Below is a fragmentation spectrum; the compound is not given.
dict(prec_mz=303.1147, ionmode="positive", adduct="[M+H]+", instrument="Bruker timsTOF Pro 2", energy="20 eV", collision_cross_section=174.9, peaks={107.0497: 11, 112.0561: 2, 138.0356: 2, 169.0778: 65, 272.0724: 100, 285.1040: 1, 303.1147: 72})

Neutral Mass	302.1067
Fragments	272.0724 C15H11FNO3+; 169.0778 C8H10FN2O+; 107.0497 C7H7O+
Neutral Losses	CH5N (methylamine) to 272.0724
Formula	C16H15FN2O3
Smiles	CNC(=O)c1cc(NC(=O)Cc2cccc(O)c2)ccc1F
